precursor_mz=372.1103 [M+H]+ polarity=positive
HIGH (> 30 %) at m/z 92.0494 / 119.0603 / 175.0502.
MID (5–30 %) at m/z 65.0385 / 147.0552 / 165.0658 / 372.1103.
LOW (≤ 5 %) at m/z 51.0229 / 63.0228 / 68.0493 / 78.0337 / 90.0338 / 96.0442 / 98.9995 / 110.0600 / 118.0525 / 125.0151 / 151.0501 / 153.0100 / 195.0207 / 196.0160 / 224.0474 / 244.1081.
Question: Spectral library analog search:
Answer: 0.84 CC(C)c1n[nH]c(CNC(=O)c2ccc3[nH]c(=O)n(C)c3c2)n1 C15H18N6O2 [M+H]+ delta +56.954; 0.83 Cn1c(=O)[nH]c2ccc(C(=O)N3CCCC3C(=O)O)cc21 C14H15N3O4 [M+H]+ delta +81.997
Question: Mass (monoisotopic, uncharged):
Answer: 371.1037
Question: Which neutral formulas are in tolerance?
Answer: C17H14FN5O4 (+0.1 ppm), C19H18ClN3O3 (-1.7 ppm), C13H18F4N3O3P (+2.2 ppm), C13H23Cl2N3O5 (+4.2 ppm); 58 CHNOPSFCl formulas within 5 ppm
Question: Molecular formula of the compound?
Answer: C19H18ClN3O3
Question: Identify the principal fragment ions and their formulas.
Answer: 175.0502 C9H7N2O2+, 153.0100 C8H6ClO+, 147.0552 C8H7N2O+, 119.0603 C7H7N2+, 65.0385 C5H5+
Question: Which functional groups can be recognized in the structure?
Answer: amide; benzene ring; pyrrolidine; imidazole; aryl chloride
Question: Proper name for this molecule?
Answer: 5-[3-(2-chlorophenoxy)pyrrolidine-1-carbonyl]-1-methyl-2,3-dihydro-1H-1,3-benzodiazol-2-one
Question: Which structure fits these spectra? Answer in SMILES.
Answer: c1(=O)[nH]c2cc(C(=O)N3CCC(Oc4ccccc4Cl)C3)ccc2n1C
Question: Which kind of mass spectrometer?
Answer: Orbitrap ID-X, MSn scans merged into one pseudo-MS2
Question: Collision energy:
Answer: stepped or merged NCE 20/30/40/60
